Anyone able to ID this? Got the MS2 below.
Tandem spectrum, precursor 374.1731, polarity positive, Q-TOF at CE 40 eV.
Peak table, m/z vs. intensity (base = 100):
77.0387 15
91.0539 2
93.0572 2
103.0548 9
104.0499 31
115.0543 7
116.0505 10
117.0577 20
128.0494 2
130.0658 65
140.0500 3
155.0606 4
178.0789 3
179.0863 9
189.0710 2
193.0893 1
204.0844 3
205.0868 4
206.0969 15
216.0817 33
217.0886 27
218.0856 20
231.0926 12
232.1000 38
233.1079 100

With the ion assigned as [M+H]+, the free molecule has mass 374.1731 - 1.0073 = 373.1658.
Considering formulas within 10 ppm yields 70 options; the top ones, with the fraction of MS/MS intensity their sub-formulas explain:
C17H20FN7O2 -1.1 ppm, 89%
C20H19N7O +1.9 ppm, 98%
C18H24N5O2P -2.5 ppm, 89%
C12H23N9O3S +3.7 ppm, 99%
C14H21F2N7O3 -4.2 ppm, 79%
Fragment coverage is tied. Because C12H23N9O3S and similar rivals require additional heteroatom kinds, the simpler C20H19N7O is chosen (+1.9 ppm; RDBE 15).
Here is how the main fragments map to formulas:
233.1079 C16H13N2+, loss of C4H7N5O
232.1000 C16H12N2+, loss of C4H8N5O
231.0926 C16H11N2+, loss of C4H9N5O
218.0856 C15H10N2+, loss of C5H10N5O
217.0886 C16H11N+, loss of C4H9N6O
216.0817 C16H10N+, loss of C4H10N6O
155.0606 C10H7N2+, loss of C10H13N5O
140.0500 C10H6N+, loss of C10H14N6O
77.0387 C6H5+, loss of C14H15N7O; phenyl
Output: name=N-[(1,3-diphenyl-1H-pyrazol-4-yl)methyl]-N-methyl-2-(1H-1,2,3,4-tetrazol-1-yl)acetamide; formula=C20H19N7O; smiles=c1c(CN(C)C(=O)Cn2cnnn2)c(-c2ccccc2)nn1-c1ccccc1
